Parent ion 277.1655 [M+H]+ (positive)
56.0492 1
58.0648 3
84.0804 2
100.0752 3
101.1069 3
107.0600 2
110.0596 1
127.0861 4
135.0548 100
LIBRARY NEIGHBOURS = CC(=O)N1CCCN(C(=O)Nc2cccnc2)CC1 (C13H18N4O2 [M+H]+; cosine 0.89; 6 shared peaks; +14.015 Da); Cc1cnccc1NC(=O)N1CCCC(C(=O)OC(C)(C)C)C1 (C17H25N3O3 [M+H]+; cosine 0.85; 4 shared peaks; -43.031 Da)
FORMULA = C14H20N4O2
FRAGMENTS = 135.0548 C7H7N2O+; 127.0861 C6H11N2O+; 100.0752 C5H10NO+; 58.0648 C3H8N+
RDBE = 7
SMILES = CC(=O)N1CCCN(C(=O)Nc2ccncc2C)CC1
INSTRUMENT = Orbitrap ID-X
COLLISION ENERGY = 60% (normalized)
